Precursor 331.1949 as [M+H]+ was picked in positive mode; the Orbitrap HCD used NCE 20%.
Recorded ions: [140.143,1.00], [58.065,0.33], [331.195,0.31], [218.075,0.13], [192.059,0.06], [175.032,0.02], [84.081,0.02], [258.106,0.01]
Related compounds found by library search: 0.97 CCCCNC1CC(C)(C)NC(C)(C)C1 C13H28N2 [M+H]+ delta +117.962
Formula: C18H26N4S
Ion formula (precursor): C18H27N4S+
Q: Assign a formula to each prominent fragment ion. 218.075 C11H12N3S+; 140.143 C9H18N+; 58.065 C3H8N+
Elucidated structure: n1ccccc1-c1nc(CNC2CC(C)(C)NC(C)(C)C2)cs1
Which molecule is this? 2,2,6,6-tetramethyl-N-{[2-(pyridin-2-yl)-1,3-thiazol-4-yl]methyl}piperidin-4-amine
